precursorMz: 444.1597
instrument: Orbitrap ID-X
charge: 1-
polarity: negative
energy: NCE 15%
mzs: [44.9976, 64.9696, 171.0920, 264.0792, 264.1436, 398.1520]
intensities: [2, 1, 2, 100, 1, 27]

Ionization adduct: [M+HCOO]-. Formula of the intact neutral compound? C21H25N3O3S. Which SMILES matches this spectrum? C(Cc1ccc(-c2ccnn2C)cc1)NS(=O)(=O)CCc1ccc(OC)cc1.
